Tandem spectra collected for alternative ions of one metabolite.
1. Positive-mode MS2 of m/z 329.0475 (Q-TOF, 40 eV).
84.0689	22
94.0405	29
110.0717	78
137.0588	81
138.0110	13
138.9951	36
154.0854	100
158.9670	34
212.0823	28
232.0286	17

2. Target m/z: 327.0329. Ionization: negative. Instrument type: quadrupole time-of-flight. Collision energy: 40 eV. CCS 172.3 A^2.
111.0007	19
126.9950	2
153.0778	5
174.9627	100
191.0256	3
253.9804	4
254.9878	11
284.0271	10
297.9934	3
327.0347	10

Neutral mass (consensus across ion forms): 328.0402 from 329.0475 as [M+H]+; 328.0402 from 327.0329 as [M-H]-
formula: C12H13ClN4O3S
fragments: from the [M-H]- precursor, 284.0271 C11H11ClN3O2S-; 253.9804 C9H5ClN3O2S-; 174.9627 C6H4ClO2S-; 153.0778 C6H9N4O-; 111.0007 C6H4Cl-
smiles: CCn1cc(NS(=O)(=O)c2cccc(Cl)c2)c(C(N)=O)n1
